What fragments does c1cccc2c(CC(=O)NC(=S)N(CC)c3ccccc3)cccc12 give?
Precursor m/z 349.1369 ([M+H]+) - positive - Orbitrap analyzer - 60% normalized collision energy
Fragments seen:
  (93.0570, 0.08)
  (94.0648, 0.12)
  (95.0488, 0.03)
  (109.0103, 0.03)
  (122.0961, 0.16)
  (136.0213, 1.00)
  (141.0696, 0.22)
  (164.0528, 0.07)
